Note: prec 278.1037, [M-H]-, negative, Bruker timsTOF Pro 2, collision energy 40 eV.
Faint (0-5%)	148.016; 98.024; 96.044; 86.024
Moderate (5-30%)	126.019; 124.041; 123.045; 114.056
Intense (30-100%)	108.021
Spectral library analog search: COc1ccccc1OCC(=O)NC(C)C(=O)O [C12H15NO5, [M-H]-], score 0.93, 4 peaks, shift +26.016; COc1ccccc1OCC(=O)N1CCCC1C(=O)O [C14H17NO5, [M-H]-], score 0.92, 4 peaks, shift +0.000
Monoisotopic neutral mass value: 279.1107
Which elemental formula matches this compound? C14H17NO5
Elemental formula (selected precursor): C14H16NO5-
Can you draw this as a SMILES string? COc1ccccc1OCC(=O)NC1(C(=O)O)CCC1
